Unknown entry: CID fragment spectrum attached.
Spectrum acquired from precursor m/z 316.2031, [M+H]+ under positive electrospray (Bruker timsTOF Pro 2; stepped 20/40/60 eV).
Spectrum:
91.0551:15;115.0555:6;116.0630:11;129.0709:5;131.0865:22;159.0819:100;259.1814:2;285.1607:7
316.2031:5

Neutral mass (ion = [M+H]+): 316.2031 - 1.0073 = 315.1958 Da.
Neutral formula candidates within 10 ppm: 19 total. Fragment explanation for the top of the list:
C9H27FN7O2P +3.3 ppm, 91%
C18H25N3O2 +3.6 ppm, 100%
C8H23F2N9O2 +4.9 ppm, 81%
C13H26ClN7 +6.4 ppm, 74%
C13H23F2N7 -7.9 ppm, 88%
The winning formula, C18H25N3O2, shows a +3.6 ppm deviation and RDBE 8.
Top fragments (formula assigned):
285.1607 C17H21N2O2+, loss of methylamine (CH5N)
159.0819 C11H11O+, loss of C7H15N3O
131.0865 C10H11+, loss of C8H15N3O2
129.0709 C10H9+, loss of C8H17N3O2
116.0630 C9H8+, loss of C9H18N3O2
115.0555 C9H7+, loss of C9H19N3O2
91.0551 C7H7+, loss of C11H19N3O2; benzyl/tropylium
All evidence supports C18H25N3O2 with the connectivity CNC(=O)NC1CCN(C(=O)c2ccc(C)c3c2CCC3)CC1.
Similar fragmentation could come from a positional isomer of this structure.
